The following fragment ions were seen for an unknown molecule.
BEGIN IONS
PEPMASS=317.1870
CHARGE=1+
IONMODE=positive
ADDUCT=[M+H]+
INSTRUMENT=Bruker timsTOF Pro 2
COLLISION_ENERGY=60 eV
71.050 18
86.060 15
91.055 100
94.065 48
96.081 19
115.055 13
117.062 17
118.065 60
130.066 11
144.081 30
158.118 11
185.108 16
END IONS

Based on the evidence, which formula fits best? C18H24N2O3
Best-matching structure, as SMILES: COCC1CC(OC)CN1Cc1cc(-c2ccc(C)cc2)no1
Annotated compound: 5-{[(2S,4S)-4-methoxy-2-(methoxymethyl)pyrrolidin-1-yl]methyl}-3-(4-methylphenyl)-1,2-oxazole
